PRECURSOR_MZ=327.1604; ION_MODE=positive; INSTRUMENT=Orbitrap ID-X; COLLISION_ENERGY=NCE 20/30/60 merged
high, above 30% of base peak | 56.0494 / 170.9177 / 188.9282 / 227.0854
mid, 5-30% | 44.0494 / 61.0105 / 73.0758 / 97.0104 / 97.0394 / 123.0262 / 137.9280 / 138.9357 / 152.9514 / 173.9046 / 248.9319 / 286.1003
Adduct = [M+H]+
Precursor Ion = C13H23N6O2S+
Formula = C13H22N6O2S
Name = N-(3-Azidopropyl)biotinamide
Smiles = [N-]=[N+]=NCCCNC(=O)CCCCC1SCC2NC(=O)NC21
